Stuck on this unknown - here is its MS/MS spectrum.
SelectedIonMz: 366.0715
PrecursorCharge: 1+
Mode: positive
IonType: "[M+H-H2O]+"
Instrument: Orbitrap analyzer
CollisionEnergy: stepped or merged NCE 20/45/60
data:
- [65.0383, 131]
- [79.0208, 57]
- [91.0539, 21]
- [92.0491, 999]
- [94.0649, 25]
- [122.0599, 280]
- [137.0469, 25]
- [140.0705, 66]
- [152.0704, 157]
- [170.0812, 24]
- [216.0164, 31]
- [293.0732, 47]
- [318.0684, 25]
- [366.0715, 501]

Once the [M+H-H2O]+ adduct is accounted for, M = 366.0715 + 17.0033 = 383.0748 Da.
84 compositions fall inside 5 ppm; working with C16H15F2N3O4S (-0.9 ppm; RDBE 10).
Interpretation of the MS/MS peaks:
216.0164 C8H6F2N2OS+, loss of C8H8NO2
152.0704 C8H10NO2+, loss of C8H4F2N2OS
140.0705 C7H10NO2+, loss of C9H4F2N2OS
122.0599 C7H8NO+, loss of C9H6F2N2O2S
92.0491 C6H6N+, loss of C10H8F2N2O3S
Give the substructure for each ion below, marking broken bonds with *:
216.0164 *[S+](*)c1nc2ccc(OC(F)F)cc2[nH]1
152.0704 *Cc1nccc(OC)c1OC
140.0705 *c1nccc(OC)c1OC
Class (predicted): Organoheterocyclic compounds > Benzimidazoles > Sulfinylbenzimidazoles
Thus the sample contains pantoprazole (C16H15F2N3O4S), drawn as c1cc2nc([S+]([O-])Cc3nccc(OC)c3OC)[nH]c2cc1OC(F)F.
